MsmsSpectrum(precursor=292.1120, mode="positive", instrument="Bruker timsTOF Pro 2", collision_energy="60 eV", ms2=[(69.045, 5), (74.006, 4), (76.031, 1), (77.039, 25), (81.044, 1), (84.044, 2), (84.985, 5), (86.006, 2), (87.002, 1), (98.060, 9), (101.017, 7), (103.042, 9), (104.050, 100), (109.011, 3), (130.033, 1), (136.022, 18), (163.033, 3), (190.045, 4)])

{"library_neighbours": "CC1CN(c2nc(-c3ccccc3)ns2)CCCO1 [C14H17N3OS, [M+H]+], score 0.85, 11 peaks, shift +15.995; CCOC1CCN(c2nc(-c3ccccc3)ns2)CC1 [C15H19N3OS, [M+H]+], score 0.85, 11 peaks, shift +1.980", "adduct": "[M+H]+", "candidate_formulas": "C12H11F2N7 (+1.1 ppm), C8H16F3N3O5 (+1.8 ppm), C14H17N3O2S (+2.0 ppm); 35 CHNOPSFCl formulas within 10 ppm", "formula": "C14H17N3O2S", "diagnostic_ions": "77.039 = phenyl", "groups": "methoxy; benzene ring; morpholine", "smiles": "COCC1CN(c2nc(-c3ccccc3)ns2)CCO1"}
